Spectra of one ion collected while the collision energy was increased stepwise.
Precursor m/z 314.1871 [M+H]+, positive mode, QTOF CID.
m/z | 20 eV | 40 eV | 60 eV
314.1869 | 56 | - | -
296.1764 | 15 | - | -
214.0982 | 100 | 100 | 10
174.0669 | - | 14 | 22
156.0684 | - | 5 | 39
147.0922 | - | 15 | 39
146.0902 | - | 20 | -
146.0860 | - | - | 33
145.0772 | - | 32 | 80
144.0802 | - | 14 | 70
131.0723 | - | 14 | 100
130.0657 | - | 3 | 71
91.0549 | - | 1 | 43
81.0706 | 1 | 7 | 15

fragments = 296.1764 C18H22N3O+; 214.0982 C12H12N3O+; 174.0669 C9H8N3O+; 156.0684 C10H8N2+; 91.0549 C7H7+; 81.0706 C6H9+
formula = C18H23N3O2
smiles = Cc1cc(NC(=O)C(C)(O)C2CCC2)nn1-c1ccc(C)cc1
